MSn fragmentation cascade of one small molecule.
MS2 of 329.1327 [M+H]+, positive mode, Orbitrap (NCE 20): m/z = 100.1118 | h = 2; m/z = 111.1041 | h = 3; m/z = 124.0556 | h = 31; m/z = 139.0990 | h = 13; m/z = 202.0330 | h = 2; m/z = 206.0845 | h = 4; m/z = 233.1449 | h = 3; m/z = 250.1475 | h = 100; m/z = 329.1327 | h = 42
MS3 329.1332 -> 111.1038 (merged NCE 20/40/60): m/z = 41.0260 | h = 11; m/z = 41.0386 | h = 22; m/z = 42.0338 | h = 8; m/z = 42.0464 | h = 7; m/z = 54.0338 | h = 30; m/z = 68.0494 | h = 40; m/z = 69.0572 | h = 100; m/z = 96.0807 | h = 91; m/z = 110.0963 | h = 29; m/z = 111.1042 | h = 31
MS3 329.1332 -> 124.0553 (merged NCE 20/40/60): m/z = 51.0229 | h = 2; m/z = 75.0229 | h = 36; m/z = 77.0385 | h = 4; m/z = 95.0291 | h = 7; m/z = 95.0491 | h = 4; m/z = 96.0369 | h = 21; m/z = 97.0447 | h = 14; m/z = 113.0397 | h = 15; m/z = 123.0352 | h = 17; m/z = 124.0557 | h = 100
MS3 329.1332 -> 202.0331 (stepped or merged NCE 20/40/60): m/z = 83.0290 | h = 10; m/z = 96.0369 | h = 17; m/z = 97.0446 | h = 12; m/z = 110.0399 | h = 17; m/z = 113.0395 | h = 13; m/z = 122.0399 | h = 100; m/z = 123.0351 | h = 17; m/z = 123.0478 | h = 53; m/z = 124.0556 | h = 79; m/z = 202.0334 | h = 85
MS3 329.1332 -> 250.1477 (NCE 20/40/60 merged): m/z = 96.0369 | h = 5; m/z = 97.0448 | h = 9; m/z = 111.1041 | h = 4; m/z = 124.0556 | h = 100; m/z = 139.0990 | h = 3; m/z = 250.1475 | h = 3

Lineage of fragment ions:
C15H22FN2O3S+ -(C8H9FNO3S)-> C7H13N+
C15H22FN2O3S+ -(C8H15NO3S)-> C7H7FN+
C15H22FN2O3S+ -(C7H13NO)-> C8H9FNO2S+
C15H22FN2O3S+ -(CH3O2S)-> C14H19FN2O+
Formula: C15H21FN2O3S
Smiles: CC1CCN(C(=O)CN(c2cccc(F)c2)S(C)(=O)=O)CC1
